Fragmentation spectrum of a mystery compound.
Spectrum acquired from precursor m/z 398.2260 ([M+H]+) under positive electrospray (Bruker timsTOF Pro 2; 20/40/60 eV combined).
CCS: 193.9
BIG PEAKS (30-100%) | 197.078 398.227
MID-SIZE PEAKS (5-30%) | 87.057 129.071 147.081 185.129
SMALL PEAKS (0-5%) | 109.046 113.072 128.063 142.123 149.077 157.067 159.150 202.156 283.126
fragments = 197.078 C11H11F2O+, 185.129 C9H17N2O2+, 159.150 C8H19N2O+, 142.123 C8H16NO+, 87.057 C3H7N2O+
formula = C20H29F2N3O3
smiles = CC1(C)COCCN1CCNC(=O)NC1CCCc2cc(OC(F)F)ccc21
